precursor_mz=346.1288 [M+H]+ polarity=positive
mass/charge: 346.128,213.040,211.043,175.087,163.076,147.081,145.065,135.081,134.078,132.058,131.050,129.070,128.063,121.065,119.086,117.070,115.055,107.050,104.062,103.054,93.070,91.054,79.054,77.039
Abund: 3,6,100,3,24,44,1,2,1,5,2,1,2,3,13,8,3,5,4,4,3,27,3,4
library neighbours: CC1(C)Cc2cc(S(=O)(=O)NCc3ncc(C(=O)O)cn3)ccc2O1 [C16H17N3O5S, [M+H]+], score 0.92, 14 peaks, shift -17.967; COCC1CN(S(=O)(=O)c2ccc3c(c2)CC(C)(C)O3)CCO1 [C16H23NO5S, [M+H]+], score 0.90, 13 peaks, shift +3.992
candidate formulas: C14H16ClN9 (-0.6 ppm), C16H21F2NO3S (+1.5 ppm), C17H14F3N5 (+4.0 ppm), C19H20FNO2S (+4.8 ppm), C10H20FN3O9 (+9.2 ppm); 67 CHNOPSFCl formulas within 10 ppm
formula: C16H21F2NO3S
fragments: 211.043 C10H11O3S+, 119.086 C9H11+, 117.070 C9H9+, 107.050 C7H7O+, 104.062 C8H8+, 103.054 C8H7+, 91.054 C7H7+, 77.039 C6H5+
diagnostic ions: 91.054 = benzyl/tropylium; 77.039 = phenyl
smiles: CC1(C)Cc2cc(S(=O)(=O)NC3CCCC(F)(F)C3)ccc2O1
instrument: Bruker timsTOF Pro 2
collision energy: stepped 20/40/60 eV
ccs: 178.1
